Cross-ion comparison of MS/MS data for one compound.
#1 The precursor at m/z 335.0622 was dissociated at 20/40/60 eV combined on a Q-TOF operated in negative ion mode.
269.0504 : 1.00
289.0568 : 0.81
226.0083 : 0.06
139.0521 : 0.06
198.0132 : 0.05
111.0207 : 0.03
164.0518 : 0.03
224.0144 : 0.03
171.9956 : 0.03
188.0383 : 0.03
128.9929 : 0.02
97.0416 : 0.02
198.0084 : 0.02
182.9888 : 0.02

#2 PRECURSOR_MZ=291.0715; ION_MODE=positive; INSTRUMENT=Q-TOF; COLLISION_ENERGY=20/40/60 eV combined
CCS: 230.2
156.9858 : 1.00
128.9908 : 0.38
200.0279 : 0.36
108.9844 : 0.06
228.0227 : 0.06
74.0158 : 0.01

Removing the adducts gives 290.0640 from 335.0622 as [M+HCOO]-; 290.0642 from 291.0715 as [M+H]+.
{"formula": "C12H13ClF2N2O2", "fragments": "from the [M+H]+ precursor, 228.0227 C10H8ClFNO2+; 108.9844 C6H2Cl+", "name": "2-[(3-chloro-4-fluorophenyl)formamido]-N-(2-fluoroethyl)propanamide", "smiles": "CC(NC(=O)c1ccc(F)c(Cl)c1)C(=O)NCCF"}
